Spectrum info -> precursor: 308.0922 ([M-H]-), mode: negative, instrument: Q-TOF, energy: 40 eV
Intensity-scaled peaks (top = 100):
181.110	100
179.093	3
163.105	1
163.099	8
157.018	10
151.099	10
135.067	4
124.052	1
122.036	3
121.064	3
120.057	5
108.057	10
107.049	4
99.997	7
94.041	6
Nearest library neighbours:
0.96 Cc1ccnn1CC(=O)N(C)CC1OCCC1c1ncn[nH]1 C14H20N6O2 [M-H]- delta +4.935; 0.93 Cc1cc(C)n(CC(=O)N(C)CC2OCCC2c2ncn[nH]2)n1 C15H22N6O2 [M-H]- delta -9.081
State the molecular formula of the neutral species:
C13H16ClN5O2
Can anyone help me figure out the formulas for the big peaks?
181.110 C8H13N4O-; 163.099 C8H11N4-; 157.018 C6H6ClN2O-; 151.099 C7H11N4-; 120.057 C6H6N3-; 108.057 C5H6N3-; 99.997 C4H3ClN-; 94.041 C4H4N3-
Identify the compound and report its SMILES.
CN(CC1OCCC1c1ncn[nH]1)C(=O)c1cc(Cl)c[nH]1
